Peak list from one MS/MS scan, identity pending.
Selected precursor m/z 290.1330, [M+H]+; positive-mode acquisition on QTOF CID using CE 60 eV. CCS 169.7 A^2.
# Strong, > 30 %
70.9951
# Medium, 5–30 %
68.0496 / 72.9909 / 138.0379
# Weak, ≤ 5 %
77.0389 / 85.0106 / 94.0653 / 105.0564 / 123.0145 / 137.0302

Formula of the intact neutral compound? C15H19N3OS. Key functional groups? thiazole. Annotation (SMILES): CC(C)(C)c1ccc(=O)n(Cc2csc(C3CC3)n2)n1.
